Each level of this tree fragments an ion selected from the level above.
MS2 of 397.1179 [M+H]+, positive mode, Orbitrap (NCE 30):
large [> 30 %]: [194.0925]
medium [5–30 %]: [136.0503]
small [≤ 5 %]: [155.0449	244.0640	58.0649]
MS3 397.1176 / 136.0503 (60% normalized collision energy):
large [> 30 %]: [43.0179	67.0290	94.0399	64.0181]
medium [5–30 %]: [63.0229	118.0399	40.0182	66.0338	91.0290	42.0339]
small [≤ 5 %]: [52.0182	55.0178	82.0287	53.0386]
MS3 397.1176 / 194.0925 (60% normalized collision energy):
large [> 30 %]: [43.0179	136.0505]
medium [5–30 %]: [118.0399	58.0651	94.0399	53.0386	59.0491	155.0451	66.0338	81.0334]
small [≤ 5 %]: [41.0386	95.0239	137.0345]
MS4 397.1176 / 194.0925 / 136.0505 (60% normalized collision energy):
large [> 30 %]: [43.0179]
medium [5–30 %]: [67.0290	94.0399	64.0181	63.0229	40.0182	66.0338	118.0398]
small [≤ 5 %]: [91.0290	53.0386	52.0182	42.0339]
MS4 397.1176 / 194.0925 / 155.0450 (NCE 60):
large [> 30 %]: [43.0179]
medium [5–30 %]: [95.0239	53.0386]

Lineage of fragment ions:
C19H18ClN6O2+, minus C13H12ClN3O gives C6H6N3O+
C19H18ClN6O2+, minus C10H6ClN3 gives C9H12N3O2+, minus C3H6O gives C6H6N3O+
Determine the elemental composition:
C19H17ClN6O2
Structure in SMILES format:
CC(=O)c1cc(C(=O)NC(C)Cn2ccc(-c3ccc(C#N)c(Cl)c3)n2)[nH]n1
